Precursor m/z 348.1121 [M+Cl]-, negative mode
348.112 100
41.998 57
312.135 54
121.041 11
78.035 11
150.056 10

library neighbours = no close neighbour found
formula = C17H19N3O3
fragments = 312.135 C17H18N3O3-; 121.041 C6H5N2O-; 41.998 CNO-
groups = amide; methoxy; benzene ring; pyridine
smiles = c1(OC)cccc(C(=O)NCCCNC(=O)c2ccncc2)c1
instrument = Orbitrap ID-X, MSn scans merged into one pseudo-MS2
collision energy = stepped or merged NCE 15/20/40/60
